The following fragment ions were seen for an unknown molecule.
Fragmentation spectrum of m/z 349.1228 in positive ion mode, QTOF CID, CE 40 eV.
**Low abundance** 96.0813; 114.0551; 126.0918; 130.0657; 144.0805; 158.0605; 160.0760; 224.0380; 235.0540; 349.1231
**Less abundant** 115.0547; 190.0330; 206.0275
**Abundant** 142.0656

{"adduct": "[M+H]+", "formula": "C17H20N2O4S", "groups": "carboxylic acid; sulfonamide; benzene ring; pyridine; pyrrolidine", "smiles": "CCC1C(C(=O)O)CCN1S(=O)(=O)c1cccc2ccc(C)nc12", "name": "2-ethyl-1-[(2-methylquinolin-8-yl)sulfonyl]pyrrolidine-3-carboxylic acid"}
